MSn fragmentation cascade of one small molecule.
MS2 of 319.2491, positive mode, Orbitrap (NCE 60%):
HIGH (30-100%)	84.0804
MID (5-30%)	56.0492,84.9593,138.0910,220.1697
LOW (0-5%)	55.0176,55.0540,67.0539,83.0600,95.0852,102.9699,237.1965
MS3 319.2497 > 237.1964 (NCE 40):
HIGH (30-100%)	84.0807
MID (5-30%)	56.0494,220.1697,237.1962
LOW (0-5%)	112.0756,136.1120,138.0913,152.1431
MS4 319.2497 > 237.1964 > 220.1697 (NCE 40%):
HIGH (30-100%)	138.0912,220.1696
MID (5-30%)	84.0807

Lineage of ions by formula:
C18H31N4O+ -(C4H6N2)-> C14H25N2O+ -(H3N)-> C14H22NO+
Adduct: [M+H]+
Formula: C18H30N4O
Smiles: Cc1nccn1CC1CCCN1C(=O)CC1(CN)CCCCC1
